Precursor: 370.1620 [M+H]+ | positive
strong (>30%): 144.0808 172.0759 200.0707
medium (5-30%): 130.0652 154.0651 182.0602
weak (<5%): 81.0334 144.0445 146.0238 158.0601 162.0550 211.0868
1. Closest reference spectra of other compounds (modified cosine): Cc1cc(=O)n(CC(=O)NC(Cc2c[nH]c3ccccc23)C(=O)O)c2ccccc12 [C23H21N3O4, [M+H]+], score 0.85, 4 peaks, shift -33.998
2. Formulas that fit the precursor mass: C17H19N7O3 (-0.6 ppm), C25H23NS (-1.1 ppm), C16H29ClFNO3S (+1.8 ppm), C11H25Cl2N9O (-3.2 ppm), C14H26ClF2N5S (-5.0 ppm); 37 CHNOPSFCl formulas within 5 ppm
3. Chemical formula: C17H19N7O3
4. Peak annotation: 200.0707 C12H10NO2+, 182.0602 C12H8NO+, 172.0759 C11H10NO+, 154.0651 C11H8N+, 144.0808 C10H10N+
5. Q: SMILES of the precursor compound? n1cnn(CCNC(=O)CN2C(=O)c3ccccc3N3C(=O)CCC23C)n1
6. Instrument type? Orbitrap ID-X
7. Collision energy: 60% (normalized)
